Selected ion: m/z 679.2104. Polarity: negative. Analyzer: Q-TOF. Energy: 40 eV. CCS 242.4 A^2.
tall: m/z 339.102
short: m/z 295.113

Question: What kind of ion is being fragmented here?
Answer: [2M-H]-
Question: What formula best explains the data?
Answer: C15H20N2O5S
Question: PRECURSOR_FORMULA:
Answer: C30H39N4O10S2-
